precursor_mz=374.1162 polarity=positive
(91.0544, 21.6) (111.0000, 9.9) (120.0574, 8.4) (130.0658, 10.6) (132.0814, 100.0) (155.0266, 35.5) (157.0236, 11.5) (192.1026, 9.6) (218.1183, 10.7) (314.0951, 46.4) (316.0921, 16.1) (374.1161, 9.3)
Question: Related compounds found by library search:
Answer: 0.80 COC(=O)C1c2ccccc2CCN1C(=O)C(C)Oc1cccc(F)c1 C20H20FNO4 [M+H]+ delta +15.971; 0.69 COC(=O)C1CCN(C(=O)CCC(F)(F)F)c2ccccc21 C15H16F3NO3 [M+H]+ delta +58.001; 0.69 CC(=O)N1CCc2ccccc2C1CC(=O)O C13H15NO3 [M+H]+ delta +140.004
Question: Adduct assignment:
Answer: [M+H]+
Question: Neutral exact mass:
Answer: 373.1081
Question: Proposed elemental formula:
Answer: C20H20ClNO4
Question: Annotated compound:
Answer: methyl 2-[2-(2-chlorophenoxy)propanoyl]-1,2,3,4-tetrahydroisoquinoline-1-carboxylate
Question: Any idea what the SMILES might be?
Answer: COC(=O)C1c2ccccc2CCN1C(=O)C(C)Oc1ccccc1Cl
Question: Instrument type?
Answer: Bruker timsTOF Pro 2
Question: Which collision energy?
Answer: 20/40/60 eV combined
Question: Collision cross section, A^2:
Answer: 183.6
